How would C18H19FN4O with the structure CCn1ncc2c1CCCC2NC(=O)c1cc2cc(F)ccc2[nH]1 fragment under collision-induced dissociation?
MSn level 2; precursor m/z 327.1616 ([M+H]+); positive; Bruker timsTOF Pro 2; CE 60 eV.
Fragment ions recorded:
productMz <- c(67.054, 77.039, 80.050, 81.045, 81.057, 93.057, 94.065, 95.064, 104.050, 106.053, 107.029, 109.076, 117.058, 119.061, 120.068, 121.076, 123.092, 134.041, 149.108, 162.035)
RelativeIntensity <- c(5, 21, 12, 11, 7, 10, 57, 10, 9, 6, 28, 4, 4, 15, 8, 100, 9, 18, 59, 15)
CCS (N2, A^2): 185.4
